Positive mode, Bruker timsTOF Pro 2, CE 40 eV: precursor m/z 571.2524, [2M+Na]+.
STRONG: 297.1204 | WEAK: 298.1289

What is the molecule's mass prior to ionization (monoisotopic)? 274.1317. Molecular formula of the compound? C15H18N2O3. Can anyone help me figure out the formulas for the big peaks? 297.1204 C15H18N2NaO3+. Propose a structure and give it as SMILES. NC(=O)CC1CN(C(=O)C2CCc3cccc(O)c32)C1.
